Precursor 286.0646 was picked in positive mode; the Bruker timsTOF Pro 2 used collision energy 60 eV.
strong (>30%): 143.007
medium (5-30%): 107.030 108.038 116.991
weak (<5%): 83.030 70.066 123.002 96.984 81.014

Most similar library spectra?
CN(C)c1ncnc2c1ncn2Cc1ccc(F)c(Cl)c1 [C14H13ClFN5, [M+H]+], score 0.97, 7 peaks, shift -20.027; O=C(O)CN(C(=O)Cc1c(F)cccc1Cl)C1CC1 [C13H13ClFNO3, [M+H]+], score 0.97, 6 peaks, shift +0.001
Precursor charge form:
[M+H]+
Monoisotopic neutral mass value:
285.0568
Which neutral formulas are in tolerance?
C13H13ClFNO3 (+1.8 ppm), C9H6F3N7O (-4.5 ppm), C10H11N3O7 (-8.3 ppm); 42 CHNOPSFCl formulas within 10 ppm
Which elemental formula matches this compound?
C13H13ClFNO3
DBE:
7
Propose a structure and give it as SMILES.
O=C(Cc1c(F)cccc1Cl)NC1(C(=O)O)CCC1
